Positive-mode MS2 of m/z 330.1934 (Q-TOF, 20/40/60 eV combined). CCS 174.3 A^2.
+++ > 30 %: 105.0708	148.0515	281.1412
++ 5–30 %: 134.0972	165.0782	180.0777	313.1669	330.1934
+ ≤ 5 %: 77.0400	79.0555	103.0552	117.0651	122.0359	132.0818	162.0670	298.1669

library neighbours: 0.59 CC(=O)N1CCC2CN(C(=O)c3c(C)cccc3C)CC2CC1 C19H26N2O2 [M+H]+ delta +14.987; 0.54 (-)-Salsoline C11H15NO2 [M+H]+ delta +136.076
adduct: [M+H]+
formula: C17H23N5O2
fragments: 281.1412 C16H17N4O+; 148.0515 C7H6N3O+; 105.0708 C8H9+
smiles: COC(CNCC1CNc2c(C(N)=O)cnn2C1)c1ccccc1
name: 6-{[(2-methoxy-2-phenylethyl)amino]methyl}-4H,5H,6H,7H-pyrazolo[1,5-a]pyrimidine-3-carboxamide
